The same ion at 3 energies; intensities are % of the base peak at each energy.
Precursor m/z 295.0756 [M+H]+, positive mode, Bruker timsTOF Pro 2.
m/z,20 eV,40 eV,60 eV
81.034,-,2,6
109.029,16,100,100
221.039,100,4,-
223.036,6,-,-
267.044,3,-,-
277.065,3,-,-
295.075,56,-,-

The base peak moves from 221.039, C10H9N2O2S+, at the lowest energy to 109.029, C6H5O2+, at the highest.
FORMULA	C13H14N2O4S
SMILES	CCOC(=O)Cc1csc(NC(=O)c2occc2C)n1
